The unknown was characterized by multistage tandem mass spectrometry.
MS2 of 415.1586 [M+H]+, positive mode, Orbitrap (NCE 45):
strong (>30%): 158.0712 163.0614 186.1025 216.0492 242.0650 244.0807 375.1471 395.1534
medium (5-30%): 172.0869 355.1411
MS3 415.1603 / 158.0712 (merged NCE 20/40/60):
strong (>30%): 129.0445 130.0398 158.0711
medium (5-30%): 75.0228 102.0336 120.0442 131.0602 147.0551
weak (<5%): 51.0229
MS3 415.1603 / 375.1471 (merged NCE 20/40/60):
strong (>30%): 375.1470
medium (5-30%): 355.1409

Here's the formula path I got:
C19H18F3N8+, minus C10H10F3N5 gives C9H8N3+
C19H18F3N8+, minus F2H2 gives C19H16FN8+
Provide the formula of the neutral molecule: C19H17F3N8
Structure, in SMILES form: c1cccc2nc(N3CCCN(c4ccc5nnc(C(F)(F)F)n5n4)CC3)cnc12
